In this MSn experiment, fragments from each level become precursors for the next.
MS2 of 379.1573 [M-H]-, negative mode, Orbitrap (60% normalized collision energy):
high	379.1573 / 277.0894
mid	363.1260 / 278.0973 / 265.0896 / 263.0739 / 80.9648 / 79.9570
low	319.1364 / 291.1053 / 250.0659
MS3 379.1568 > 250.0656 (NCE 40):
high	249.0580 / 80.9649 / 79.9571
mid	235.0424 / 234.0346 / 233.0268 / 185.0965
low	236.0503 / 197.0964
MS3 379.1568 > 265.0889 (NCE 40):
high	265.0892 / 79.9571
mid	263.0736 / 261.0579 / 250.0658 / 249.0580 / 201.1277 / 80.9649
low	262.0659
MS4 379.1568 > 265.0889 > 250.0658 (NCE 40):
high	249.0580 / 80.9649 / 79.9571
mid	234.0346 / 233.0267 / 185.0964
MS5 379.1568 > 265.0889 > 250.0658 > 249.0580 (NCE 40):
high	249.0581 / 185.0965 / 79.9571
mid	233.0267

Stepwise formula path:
C20H27O5S- -(C7H13O2)-> C13H14O3S-
C20H27O5S- -(C6H10O2)-> C14H17O3S- -(CH3)-> C13H14O3S- -(H)-> C13H13O3S-
Question: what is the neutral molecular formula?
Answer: C20H28O5S
Question: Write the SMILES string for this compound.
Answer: CC(C)c1cc2c(cc1S(=O)(=O)O)C1(C)CCCC(C)(C(=O)O)C1CC2
Question: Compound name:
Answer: Ecabet
